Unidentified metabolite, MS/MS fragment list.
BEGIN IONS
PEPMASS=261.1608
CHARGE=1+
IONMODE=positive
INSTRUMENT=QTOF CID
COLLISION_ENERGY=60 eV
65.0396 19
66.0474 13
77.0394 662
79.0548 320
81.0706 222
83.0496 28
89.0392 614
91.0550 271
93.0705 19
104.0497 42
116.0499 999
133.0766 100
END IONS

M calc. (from [M+H]+): 261.1608 - 1.0073 = 260.1535 Da
With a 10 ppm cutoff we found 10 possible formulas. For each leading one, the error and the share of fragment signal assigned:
C8H20N8S +1.4 ppm, 47%
C13H25O3P -2.3 ppm, 22%
C15H20N2O2 +4.0 ppm, 100%
C10H18F2N6 -9.9 ppm, 47%
C8H17FN8O +9.9 ppm, 47%
Taking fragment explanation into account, C15H20N2O2 ranks highest (+4.0 ppm; RDBE 7).
Given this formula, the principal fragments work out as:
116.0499 C8H6N+, loss of C7H15NO2
91.0550 C7H7+, loss of C8H14N2O2; benzyl/tropylium
89.0392 C7H5+, loss of C8H16N2O2
79.0548 C6H7+, loss of C9H14N2O2
77.0394 C6H5+, loss of C9H16N2O2; phenyl
Best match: N#Cc1cccc(CNC2(CCO)CCOCC2)c1 [C15H20N2O2]
